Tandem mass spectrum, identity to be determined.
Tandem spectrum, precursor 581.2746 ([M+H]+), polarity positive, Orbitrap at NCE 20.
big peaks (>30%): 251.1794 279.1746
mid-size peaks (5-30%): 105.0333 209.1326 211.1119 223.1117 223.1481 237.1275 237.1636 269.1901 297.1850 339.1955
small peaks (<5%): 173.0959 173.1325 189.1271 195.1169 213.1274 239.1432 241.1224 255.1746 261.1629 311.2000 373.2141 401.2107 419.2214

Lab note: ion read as [M+H]+, so M = 581.2746 - 1.0073 = 580.2673 Da.
235 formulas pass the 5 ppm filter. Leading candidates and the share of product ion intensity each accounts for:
C33H40O9 +0.2 ppm, 99%
C28H37N8O4P -0.4 ppm, 99%
C27H33FN10O4 +0.5 ppm, 99%
C31H42F2O6S +0.5 ppm, 99%
C29H37ClN8O3 -0.7 ppm, 99%
Coverage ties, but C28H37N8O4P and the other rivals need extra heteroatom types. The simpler C33H40O9 is right (+0.2 ppm; RDBE 14).
Breaking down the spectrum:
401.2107 C27H29O3+, loss of C6H12O6
339.1955 C22H27O3+, loss of C11H14O6
105.0333 C7H5O+, loss of C26H36O8; benzoyl
Name: Euphorbia factor L7b; Formula: C33H40O9; SMILES: CC(=O)OCC1=CCC2C(C=C(C)C(=O)C3(OC(C)=O)CC(C)C(OC(=O)c4ccccc4)C3C1OC(C)=O)C2(C)C
Which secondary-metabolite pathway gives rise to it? Terpenoids; Diterpenoids
Q: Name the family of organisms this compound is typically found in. Euphorbiaceae
